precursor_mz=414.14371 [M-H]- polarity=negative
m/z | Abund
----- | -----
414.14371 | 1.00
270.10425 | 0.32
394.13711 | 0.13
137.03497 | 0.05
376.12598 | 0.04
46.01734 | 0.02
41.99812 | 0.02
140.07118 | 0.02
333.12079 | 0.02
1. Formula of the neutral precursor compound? C22H20F3N3O2
2. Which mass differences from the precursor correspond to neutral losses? FH (hydrogen fluoride) to 394.13711
3. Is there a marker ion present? 41.99812 = cyanate
4. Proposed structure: O=C(Cc1c[nH]c2ccc(F)cc12)NC1CCCN(Cc2ccc(F)cc2F)C1=O
5. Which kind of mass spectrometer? Orbitrap ID-X
6. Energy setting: NCE 20
